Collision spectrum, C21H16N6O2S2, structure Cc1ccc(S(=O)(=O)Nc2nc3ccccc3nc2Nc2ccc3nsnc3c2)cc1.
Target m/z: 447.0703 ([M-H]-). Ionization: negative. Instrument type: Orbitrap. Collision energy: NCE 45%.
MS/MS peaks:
intense [>30%]:
291.045
moderate [5-30%]:
150.013, 155.017, 264.034, 356.096, 447.069
faint [<5%]:
265.042
